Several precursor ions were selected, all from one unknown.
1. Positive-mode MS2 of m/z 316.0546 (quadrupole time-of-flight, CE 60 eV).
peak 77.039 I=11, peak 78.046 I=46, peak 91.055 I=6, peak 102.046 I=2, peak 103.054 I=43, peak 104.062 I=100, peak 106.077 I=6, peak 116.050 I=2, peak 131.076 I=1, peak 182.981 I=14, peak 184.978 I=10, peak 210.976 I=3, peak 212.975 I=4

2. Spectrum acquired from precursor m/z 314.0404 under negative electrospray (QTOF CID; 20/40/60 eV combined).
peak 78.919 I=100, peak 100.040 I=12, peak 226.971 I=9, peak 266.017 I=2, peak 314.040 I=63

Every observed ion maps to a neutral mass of 315.0473 from 316.0546 as [M+H]+, 315.0477 from 314.0404 as [M-H]-.
formula: C13H18BrNO3
fragments: from the [M-H]- precursor, 100.040 C4H6NO2-; 78.919 Br-
name: 2-bromo-N-(1,3-dihydroxy-2-methylpropan-2-yl)-3,5-dimethylbenzamide
smiles: Cc1cc(C)c(Br)c(C(=O)NC(C)(CO)CO)c1
